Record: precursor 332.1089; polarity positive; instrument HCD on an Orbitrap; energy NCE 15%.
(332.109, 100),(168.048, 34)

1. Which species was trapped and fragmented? [M+H]+
2. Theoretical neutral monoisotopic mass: 331.1024
3. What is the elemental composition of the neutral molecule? C13H21N3O3S2
4. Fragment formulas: 168.048 C8H10NOS+
5. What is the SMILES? Cc1csc(C(=O)NCCN2CCN(S(C)(=O)=O)CC2)c1
